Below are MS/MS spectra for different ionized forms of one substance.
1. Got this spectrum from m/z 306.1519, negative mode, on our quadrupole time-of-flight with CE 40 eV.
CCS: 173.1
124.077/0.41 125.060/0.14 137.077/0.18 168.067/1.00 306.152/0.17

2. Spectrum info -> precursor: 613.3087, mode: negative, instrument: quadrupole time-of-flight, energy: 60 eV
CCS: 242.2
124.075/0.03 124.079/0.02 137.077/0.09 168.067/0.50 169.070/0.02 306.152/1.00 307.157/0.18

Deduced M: 307.1592 from 306.1519 as [M-H]-; 307.1580 from 613.3087 as [2M-H]-.
Formula	C17H22FNO3
Fragments	from the [M-H]- precursor, 168.067 C8H10NO3-; 137.077 C9H10F-; 125.060 C7H9O2-; 124.077 C7H10NO-
Smiles	CC(C)(C(=O)NC1CCC(C(=O)O)CC1)c1cccc(F)c1
Name	4-[2-(3-fluorophenyl)-2-methylpropanamido]cyclohexane-1-carboxylic acid
